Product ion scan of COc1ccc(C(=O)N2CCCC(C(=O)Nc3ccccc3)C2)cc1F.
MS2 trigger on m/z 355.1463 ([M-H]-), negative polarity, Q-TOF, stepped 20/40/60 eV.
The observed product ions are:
Mass               relative abundance Annotation
--------------------------------------------------------
355.1465           100                C20H20FN2O3-
92.0514            28
110.0181           20                 C6H3FO-
168.0466           16                 C8H7FNO2-
125.0411           15                 C7H6FO-
262.0880           11                 C14H13FNO3-
186.0925           10                 C12H12NO-
236.1101           5                  C13H15FNO2-
166.0310           5                  C8H5FNO2-
105.0354           2
